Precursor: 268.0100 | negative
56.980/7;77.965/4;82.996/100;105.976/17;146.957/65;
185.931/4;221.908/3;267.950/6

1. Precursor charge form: [M-H]-
2. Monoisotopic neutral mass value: 269.0180
3. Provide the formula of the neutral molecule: C11H11NO3S2
4. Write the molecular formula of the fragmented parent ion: C11H10NO3S2-
5. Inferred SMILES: O=S(=O)(c1cccs1)N(C)c1ccc(O)cc1
6. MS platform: Orbitrap ID-X, MSn scans merged into one pseudo-MS2
7. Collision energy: merged NCE 20/30/40/60
